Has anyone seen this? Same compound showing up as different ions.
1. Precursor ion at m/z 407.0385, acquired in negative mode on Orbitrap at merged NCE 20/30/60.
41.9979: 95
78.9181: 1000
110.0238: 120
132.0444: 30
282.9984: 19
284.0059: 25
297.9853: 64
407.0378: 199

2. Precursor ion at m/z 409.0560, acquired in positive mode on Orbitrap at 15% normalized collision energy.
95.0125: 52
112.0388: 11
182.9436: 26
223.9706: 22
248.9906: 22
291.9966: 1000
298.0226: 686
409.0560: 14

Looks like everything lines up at 408.0458 from 407.0385 as [M-H]-; 408.0487 from 409.0560 as [M+H]+ neutral.
Molecular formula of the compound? C21H17BrN2O2. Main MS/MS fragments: from the [M-H]- precursor, 110.0238 C5H4NO2-; 78.9181 Br-; 41.9979 CNO-. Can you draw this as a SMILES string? c1ccc2[nH]cc(C(CNC(=O)c3ccco3)c3ccc(Br)cc3)c2c1.
